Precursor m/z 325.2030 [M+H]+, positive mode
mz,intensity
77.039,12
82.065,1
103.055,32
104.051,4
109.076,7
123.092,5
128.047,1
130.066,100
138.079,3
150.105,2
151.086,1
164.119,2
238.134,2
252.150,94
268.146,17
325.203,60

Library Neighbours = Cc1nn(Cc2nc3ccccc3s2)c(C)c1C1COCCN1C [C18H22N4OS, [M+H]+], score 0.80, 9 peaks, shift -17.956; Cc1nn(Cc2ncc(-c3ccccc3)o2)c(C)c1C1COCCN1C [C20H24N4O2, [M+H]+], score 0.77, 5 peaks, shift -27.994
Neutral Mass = 324.1950
Candidate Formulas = C19H24N4O (+2.2 ppm), C17H29N2O2P (-2.9 ppm), C14H30FN2O3P (-6.4 ppm), C16H28N4OS (-8.2 ppm), C12H29N4O4P (+9.5 ppm); 24 CHNOPSFCl formulas within 10 ppm
Formula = C19H24N4O
Precursor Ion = C19H25N4O+
Diagnostic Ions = 77.039 = phenyl
Smiles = Cc1cc(Cn2nc(C)c(C3COCCN3C)c2C)ccc1C#N
Instrument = Bruker timsTOF Pro 2
Collision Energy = 20/40/60 eV combined
Ccs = 181.4
